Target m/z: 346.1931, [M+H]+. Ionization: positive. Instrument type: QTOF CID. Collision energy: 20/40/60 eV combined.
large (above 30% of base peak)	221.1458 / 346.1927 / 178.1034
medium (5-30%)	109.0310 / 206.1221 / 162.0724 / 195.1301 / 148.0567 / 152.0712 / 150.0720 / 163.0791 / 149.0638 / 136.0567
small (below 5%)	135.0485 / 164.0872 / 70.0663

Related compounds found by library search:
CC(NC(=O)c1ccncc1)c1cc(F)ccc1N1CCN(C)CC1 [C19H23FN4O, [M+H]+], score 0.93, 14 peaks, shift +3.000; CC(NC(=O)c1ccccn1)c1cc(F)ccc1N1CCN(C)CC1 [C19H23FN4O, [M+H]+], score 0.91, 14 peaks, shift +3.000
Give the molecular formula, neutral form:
C19H24FN3O2
Peak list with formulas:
221.1458 C13H18FN2+; 206.1221 C12H15FN2+; 178.1034 C11H13FN+
Suggested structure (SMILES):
c1c(F)ccc(N2CCN(C)CC2)c1C(C)NC(=O)c1occc1C
